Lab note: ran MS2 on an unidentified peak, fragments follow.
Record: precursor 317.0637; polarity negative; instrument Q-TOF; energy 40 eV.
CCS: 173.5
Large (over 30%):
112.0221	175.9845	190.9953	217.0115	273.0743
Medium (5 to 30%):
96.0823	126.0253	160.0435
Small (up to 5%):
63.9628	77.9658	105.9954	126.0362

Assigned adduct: [M-H]-. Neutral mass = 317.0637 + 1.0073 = 318.0710 Da.
The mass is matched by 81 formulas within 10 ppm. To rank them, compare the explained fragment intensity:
C10H12F2N6O2S -0.2 ppm, 100%
C12H18N2O4S2 +0.6 ppm, 100%
C11H16FN4O2PS -1.8 ppm, 100%
C9H16F2N2O6S +4.0 ppm, 100%
Fragment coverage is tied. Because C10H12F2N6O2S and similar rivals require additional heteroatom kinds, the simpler C12H18N2O4S2 is chosen (+0.6 ppm; RDBE 5).
Assigned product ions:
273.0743 C11H17N2O2S2-, loss of carbon dioxide (CO2)
217.0115 C7H9N2O2S2-, loss of C5H8O2
190.9953 C5H7N2O2S2-, loss of C7H10O2
175.9845 C5H6NO2S2-, loss of C7H11NO2
112.0221 C5H6NS-, loss of C7H11NO4S
Give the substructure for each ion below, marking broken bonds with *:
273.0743 *C1CCC(C)N(S(=O)(=O)c2cnc(CC)s2)C1
217.0115 *C(C)N(*)S(=O)(=O)c1cnc(CC)s1
190.9953 *N(*)S(=O)(=O)c1cnc(CC)s1
175.9845 *S(=O)(=O)c1cnc(CC)s1
Correct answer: CCc1ncc(S(=O)(=O)N2CC(C(=O)O)CCC2C)s1 with formula C12H18N2O4S2
Remember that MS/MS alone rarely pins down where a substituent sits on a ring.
